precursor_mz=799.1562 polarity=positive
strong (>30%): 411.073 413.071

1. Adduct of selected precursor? [2M+Na]+
2. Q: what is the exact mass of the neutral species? 388.0826
3. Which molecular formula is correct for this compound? C19H17ClN2O5
4. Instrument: Bruker timsTOF Pro 2
5. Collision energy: 20 eV
6. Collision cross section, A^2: 282.8
